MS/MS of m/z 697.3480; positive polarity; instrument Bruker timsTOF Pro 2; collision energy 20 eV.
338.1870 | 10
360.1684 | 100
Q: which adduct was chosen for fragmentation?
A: [2M+Na]+
Q: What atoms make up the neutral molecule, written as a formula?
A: C20H23N3O2
Q: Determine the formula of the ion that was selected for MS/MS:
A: C40H46N6NaO4+
